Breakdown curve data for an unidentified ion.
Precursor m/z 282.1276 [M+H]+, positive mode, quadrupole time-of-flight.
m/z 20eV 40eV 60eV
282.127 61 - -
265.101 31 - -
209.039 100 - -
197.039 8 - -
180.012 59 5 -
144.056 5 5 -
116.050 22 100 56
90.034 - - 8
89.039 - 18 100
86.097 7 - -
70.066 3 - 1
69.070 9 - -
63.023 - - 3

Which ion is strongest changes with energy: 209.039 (C9H9N2O2S+) at the low end, 89.039 (C7H5+) at the high end.
{"fragments": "265.101 C13H17N2O2S+, 209.039 C9H9N2O2S+, 180.012 C8H6NO2S+, 116.050 C8H6N+, 89.039 C7H5+", "formula": "C13H19N3O2S", "smiles": "CCCC(N)CNS(=O)(=O)c1cc(C#N)ccc1C"}
